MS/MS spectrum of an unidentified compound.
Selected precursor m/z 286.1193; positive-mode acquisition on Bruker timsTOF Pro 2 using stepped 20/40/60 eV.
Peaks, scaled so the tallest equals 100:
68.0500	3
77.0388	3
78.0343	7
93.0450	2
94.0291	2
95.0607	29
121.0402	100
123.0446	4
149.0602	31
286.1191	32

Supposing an [M+H]+ ion, M works out to 286.1193 - 1.0073 = 285.1120 Da.
The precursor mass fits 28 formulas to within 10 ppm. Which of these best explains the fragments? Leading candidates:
C8H15N9OS 0.0 ppm, 100%
C12H16FN3O4 -1.6 ppm, 100%
C15H15N3O3 +2.4 ppm, 100%
C13H20NO4P -3.4 ppm, 100%
Coverage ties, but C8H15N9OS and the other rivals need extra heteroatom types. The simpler C15H15N3O3 is right (+2.4 ppm; RDBE 10).
Annotated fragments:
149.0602 C9H9O2+, loss of C6H7N3O
123.0446 C7H7O2+, loss of C8H9N3O
121.0402 C6H5N2O+, loss of C9H11NO2
95.0607 C5H7N2+, loss of C10H9NO3
78.0343 C5H4N+, loss of C10H12N2O3
Formula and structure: C15H15N3O3; O=C(NCc1ccc2c(c1)OCCO2)Nc1cccnc1
